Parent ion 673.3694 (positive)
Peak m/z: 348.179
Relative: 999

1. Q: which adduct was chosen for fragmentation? [2M+Na]+
2. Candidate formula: C18H23N5O
3. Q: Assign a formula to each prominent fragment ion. 348.179 C18H23N5NaO+
4. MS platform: Bruker timsTOF Pro 2
5. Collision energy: 20 eV
6. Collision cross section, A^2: 257.9
